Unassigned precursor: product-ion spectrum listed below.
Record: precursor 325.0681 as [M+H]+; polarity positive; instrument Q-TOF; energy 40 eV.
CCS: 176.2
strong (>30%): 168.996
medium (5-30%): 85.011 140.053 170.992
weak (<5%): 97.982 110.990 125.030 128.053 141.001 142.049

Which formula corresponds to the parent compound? C14H16N2O3S2. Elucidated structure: CCc1nc(CCNC(=O)c2ccc(C(=O)OC)s2)cs1.
